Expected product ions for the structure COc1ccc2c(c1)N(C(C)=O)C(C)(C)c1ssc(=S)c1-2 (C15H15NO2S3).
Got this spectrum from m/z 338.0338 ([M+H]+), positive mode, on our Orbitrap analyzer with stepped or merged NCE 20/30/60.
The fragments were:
strong (>30%): 230.063 231.071 296.023 [C13H14NOS3+] 338.034 [C15H16NO2S3+]
medium (5-30%): 205.055 216.047 262.035
